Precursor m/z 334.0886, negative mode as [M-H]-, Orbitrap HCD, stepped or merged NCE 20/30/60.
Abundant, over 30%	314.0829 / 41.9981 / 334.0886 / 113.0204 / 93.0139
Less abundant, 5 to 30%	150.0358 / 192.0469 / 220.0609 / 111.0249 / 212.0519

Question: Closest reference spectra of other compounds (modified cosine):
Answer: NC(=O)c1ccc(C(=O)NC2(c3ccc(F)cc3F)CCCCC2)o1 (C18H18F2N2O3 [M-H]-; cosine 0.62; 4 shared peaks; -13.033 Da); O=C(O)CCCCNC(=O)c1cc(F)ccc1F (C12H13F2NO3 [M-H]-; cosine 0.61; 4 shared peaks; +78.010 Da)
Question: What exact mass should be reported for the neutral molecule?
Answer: 335.0969
Question: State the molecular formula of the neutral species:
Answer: C17H15F2NO4
Question: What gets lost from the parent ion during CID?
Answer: FH (hydrogen fluoride) to 314.0829
Question: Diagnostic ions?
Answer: 41.9981 = cyanate
Question: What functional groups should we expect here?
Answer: amide, alcohol, benzene ring, aryl fluoride
Question: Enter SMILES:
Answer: CC(O)(CNC(=O)c1ccc(F)cc1F)c1ccc2c(c1)OCO2
